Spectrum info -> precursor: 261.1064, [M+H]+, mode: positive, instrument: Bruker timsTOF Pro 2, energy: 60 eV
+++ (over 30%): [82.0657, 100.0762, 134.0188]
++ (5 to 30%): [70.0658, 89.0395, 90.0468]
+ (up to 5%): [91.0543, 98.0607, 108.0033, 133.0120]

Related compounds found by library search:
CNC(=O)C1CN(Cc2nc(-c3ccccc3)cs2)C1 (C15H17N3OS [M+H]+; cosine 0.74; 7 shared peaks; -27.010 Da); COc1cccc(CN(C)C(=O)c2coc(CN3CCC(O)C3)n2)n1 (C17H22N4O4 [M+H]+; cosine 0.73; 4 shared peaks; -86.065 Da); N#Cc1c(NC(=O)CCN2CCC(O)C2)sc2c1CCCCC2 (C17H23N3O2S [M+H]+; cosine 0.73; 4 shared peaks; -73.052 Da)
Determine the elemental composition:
C14H16N2OS
Product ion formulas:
100.0762 C5H10NO+, 82.0657 C5H8N+, 70.0658 C4H8N+
Identify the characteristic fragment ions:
70.0658 = pyrrolinium (proline/pyrrolidine immonium)
What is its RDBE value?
8
Contained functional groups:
alcohol, tertiary amine, benzene ring, pyrrolidine, thiazole
What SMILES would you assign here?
OC1CCN(Cc2nc(-c3ccccc3)cs2)C1
